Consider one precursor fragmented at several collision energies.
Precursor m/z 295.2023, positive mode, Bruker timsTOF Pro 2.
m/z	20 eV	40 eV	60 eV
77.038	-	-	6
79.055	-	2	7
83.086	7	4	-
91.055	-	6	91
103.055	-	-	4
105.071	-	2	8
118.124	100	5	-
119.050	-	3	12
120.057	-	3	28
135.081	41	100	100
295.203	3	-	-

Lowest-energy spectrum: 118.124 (C6H16NO+) on top. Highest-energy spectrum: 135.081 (C9H11O+) on top.
- Selected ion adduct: [M+H]+
- Determine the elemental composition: C16H26N2O3
- Assigned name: 3-(1-hydroxy-4-methylpentan-2-yl)-1-[(4-methoxy-3-methylphenyl)methyl]urea
- Structural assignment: COc1ccc(CNC(=O)NC(CO)CC(C)C)cc1C
